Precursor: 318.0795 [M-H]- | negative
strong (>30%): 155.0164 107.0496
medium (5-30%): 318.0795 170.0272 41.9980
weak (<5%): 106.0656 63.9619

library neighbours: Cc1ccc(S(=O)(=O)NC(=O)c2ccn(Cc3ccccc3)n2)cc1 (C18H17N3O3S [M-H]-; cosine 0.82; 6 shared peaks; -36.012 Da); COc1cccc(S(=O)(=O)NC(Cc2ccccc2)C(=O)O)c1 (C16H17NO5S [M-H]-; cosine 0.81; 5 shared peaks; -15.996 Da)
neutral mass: 319.0878
formula: C16H17NO4S
precursor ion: C16H16NO4S-
name: 4-methyl-N-[(2-methylphenoxy)acetyl]benzenesulfonamide
smiles: Cc1ccc(S(=O)(=O)NC(=O)COc2ccccc2C)cc1
instrument: Orbitrap ID-X
collision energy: NCE 45
